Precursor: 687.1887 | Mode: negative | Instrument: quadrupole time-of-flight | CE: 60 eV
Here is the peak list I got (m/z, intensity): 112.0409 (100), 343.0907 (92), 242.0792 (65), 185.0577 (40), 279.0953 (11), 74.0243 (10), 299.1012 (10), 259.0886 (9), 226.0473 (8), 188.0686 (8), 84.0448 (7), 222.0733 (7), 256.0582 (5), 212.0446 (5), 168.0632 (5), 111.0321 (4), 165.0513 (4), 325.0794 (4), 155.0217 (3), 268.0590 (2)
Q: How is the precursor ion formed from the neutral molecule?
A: [2M-H]-
Q: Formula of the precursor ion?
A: C30H29F6N4O8-
Q: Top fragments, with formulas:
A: 343.0907 C15H14F3N2O4-; 299.1012 C14H14F3N2O2-; 279.0953 C14H13F2N2O2-; 259.0886 C14H12FN2O2-; 168.0632 C9H8F2N-; 112.0409 C5H6NO2-; 84.0448 C4H6NO-; 74.0243 C2H4NO2-
Q: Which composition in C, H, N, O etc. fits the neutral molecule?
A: C15H15F3N2O4
Q: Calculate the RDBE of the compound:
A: 8
Q: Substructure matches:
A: carboxylic acid, amide, lactam, benzene ring, trifluoromethyl
Q: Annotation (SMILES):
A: CN1C(=O)CC(C(=O)NCC(=O)O)C1c1ccc(C(F)(F)F)cc1
Q: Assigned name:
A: 2-({1-methyl-5-oxo-2-[4-(trifluoromethyl)phenyl]pyrrolidin-3-yl}formamido)acetic acid
